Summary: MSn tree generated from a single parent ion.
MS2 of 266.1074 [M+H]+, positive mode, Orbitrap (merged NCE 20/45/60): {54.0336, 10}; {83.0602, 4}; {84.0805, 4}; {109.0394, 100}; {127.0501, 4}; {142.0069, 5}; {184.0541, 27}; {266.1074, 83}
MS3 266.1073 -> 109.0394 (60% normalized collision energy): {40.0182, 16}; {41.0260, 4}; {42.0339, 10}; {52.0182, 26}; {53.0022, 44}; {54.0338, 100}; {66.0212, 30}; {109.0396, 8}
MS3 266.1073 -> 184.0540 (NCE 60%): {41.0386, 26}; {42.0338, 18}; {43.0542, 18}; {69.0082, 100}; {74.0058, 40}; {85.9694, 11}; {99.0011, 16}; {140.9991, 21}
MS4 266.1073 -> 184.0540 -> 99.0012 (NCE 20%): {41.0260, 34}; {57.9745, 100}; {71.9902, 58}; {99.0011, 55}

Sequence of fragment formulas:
C11H16N5OS+ -(C6H11N3S)-> C5H5N2O+
C11H16N5OS+ -(C4H6N2)-> C7H10N3OS+ -(C4H7NO)-> C3H3N2S+
formula	C11H15N5OS
smiles	CC(C)Cc1nnc(NC(=O)c2ccnn2C)s1
